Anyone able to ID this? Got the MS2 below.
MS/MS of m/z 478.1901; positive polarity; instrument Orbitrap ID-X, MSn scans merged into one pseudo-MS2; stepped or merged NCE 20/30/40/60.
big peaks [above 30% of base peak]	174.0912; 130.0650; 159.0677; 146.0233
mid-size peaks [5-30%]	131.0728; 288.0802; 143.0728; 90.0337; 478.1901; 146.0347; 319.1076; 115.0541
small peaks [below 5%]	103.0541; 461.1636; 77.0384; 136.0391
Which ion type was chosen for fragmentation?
[M+H]+
Which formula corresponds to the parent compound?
C25H27N5O3S
Suggested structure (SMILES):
COc1ccc2[nH]cc(CCNC(=O)c3cccc(NC(=O)c4nnc(CC(C)C)s4)c3)c2c1
Exam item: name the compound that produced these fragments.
N-(3-{[2-(5-METHOXY-1H-INDOL-3-YL)ETHYL]CARBAMOYL}PHENYL)-5-(2-METHYLPROPYL)-1,3,4-THIADIAZOLE-2-CARBOXAMIDE
